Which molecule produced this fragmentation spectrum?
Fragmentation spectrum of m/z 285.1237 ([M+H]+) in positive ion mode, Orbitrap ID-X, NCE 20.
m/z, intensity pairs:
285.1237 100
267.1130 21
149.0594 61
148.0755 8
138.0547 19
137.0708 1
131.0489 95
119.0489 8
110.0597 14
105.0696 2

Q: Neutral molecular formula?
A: C16H16N2O3
Q: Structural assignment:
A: Cc1cccc(C(=O)NCCc2ccc(C(=O)O)cc2)n1
